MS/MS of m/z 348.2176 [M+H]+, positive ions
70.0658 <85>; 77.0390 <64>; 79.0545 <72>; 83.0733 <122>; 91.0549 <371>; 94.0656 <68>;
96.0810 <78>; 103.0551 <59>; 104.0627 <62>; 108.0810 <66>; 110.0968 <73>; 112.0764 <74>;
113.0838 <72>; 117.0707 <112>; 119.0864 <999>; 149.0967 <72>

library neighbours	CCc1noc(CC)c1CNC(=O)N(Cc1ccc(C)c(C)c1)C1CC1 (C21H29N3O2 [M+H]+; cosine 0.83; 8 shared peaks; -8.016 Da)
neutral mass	347.2097
formula	C20H29NO4
fragments	119.0864 C9H11+; 117.0707 C9H9+; 112.0764 C6H10NO+; 110.0968 C7H12N+; 96.0810 C6H10N+; 91.0549 C7H7+; 83.0733 C5H9N+; 70.0658 C4H8N+
diagnostic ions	70.0658 = pyrrolinium (proline/pyrrolidine immonium)
smiles	c1(C)cc(C)cc(C)c1OCC(=O)N1CCCC1C1COCCC1O
name	1-[2-(4-hydroxyoxan-3-yl)pyrrolidin-1-yl]-2-(2,4,6-trimethylphenoxy)ethan-1-one
instrument	Bruker timsTOF Pro 2
collision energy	60 eV
ccs	186.4
